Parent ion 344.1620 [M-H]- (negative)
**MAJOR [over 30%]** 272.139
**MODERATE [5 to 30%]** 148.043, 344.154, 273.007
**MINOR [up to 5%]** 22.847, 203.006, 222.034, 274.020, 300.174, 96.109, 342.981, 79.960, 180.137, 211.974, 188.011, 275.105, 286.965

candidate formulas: C18H23N3O4 (+1.2 ppm), C16H28NO5P (-3.6 ppm), C13H24ClN7O2 (+3.7 ppm); 48 CHNOPSFCl formulas within 10 ppm
formula: C18H23N3O4
fragments: 272.139 C15H18N3O2-
smiles: Cc1ccc(NC(=O)c2cc(C(C)C)nn2C)cc1OC(C)C(=O)O
instrument: Bruker timsTOF Pro 2
collision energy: 20/40/60 eV combined
ccs: 199.5
